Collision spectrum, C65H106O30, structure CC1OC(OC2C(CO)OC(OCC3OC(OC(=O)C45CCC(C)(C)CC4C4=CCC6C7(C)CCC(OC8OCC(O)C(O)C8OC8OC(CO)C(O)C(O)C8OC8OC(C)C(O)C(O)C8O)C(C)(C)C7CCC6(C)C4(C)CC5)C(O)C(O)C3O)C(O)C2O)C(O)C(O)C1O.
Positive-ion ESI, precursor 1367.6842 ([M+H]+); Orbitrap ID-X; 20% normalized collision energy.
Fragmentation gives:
strong (>30%): 85.0281 [C4H5O2+] 111.0438 [C6H7O2+] 129.0543 [C6H9O3+] 145.0493 [C6H9O4+] 147.0650 [C6H11O4+] 225.0761 273.0970 [C12H17O7+] 279.1079 [C11H19O8+] 293.1236 [C12H21O8+] 295.1025 [C11H19O9+] 309.1184 [C12H21O9+] 439.3575
medium (5-30%): 83.0488 [C5H7O+] 97.0280 [C5H5O2+] 127.0385 [C6H7O3+] 239.0913 243.0863 [C11H15O6+] 255.0864 257.1020 275.1126 [C12H19O7+]
